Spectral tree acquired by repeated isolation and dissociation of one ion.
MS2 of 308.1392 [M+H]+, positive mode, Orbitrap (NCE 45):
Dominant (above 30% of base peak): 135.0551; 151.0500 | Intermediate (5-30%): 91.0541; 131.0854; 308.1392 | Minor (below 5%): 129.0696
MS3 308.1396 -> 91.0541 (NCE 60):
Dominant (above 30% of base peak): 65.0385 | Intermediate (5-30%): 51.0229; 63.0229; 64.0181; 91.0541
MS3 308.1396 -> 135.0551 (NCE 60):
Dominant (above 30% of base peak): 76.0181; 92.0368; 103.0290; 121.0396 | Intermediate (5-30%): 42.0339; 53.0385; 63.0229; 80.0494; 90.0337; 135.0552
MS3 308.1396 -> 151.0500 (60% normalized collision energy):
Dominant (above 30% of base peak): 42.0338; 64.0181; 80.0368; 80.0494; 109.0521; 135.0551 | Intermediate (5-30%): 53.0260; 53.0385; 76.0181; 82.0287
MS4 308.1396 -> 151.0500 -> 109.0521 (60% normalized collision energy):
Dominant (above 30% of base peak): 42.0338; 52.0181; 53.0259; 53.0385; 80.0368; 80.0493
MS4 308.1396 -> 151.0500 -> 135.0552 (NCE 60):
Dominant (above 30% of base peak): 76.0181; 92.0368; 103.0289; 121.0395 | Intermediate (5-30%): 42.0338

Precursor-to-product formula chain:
C18H18N3O2+ -(C11H11N3O2)-> C7H7+
1. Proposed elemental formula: C18H17N3O2
2. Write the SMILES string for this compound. Cn1ccc(-c2noc(C(c3ccccc3)C3CC3)n2)cc1=O
